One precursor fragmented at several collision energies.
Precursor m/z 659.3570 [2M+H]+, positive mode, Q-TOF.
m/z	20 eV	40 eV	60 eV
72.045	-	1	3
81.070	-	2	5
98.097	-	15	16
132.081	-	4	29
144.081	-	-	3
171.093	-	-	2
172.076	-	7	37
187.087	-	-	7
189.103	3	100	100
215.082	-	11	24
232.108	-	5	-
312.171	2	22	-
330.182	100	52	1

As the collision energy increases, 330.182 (C18H24N3O3+) gives way to 189.103 (C11H13N2O+) as the dominant ion.
Question: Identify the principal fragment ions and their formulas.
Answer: 330.182 C18H24N3O3+, 312.171 C18H22N3O2+, 215.082 C12H11N2O2+, 189.103 C11H13N2O+, 172.076 C11H10NO+, 132.081 C9H10N+, 98.097 C6H12N+
Question: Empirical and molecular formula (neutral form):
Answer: C18H23N3O3
Question: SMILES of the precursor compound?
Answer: Cc1ccc(-c2cc(CNC(=O)NC3CCC(O)CC3)on2)cc1
Question: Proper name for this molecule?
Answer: 1-(4-hydroxycyclohexyl)-3-{[3-(4-methylphenyl)-1,2-oxazol-5-yl]methyl}urea
